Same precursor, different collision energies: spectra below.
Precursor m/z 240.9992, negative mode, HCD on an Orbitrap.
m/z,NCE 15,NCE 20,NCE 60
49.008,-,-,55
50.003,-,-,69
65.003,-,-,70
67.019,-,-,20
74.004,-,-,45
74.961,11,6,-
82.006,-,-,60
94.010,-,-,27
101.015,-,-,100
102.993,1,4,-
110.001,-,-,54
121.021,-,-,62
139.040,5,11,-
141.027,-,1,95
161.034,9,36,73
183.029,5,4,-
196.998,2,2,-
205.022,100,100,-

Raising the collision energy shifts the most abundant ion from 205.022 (C7H4F3N2O2-) to 101.015 (C6HN2-).
Question: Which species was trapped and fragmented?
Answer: [M+Cl]-
Question: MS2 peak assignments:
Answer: 205.022 C7H4F3N2O2-, 161.034 C6H4F3N2-, 141.027 C6H3F2N2-, 121.021 C6H2FN2-, 101.015 C6HN2-, 74.004 C5N-
Question: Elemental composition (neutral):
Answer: C7H5F3N2O2
Question: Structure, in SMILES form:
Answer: O=C(O)c1nc(C(F)(F)F)ccc1N
Question: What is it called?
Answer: 3-Amino-6-(trifluoromethyl)picolinic acid
